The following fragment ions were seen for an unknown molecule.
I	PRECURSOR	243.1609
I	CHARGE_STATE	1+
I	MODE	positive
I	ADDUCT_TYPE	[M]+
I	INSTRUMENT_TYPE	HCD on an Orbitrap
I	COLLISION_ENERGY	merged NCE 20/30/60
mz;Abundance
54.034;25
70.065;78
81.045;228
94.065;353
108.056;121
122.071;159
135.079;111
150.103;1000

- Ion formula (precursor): C14H19N4+
- If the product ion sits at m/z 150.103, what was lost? C6H7N
- Neutral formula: C14H19N4+
- Name: amprolium
- Enter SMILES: CCCc1ncc(C[n+]2ccccc2C)c(N)n1
